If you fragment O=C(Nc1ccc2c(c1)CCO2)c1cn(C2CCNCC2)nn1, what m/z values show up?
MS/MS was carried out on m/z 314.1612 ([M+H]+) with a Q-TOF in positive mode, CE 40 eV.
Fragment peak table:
- Dominant: 84.081, 82.066
- Intermediate: 203.082, 188.071, 176.071, 175.087, 170.061, 160.077, 148.076, 146.061, 134.061, 132.081
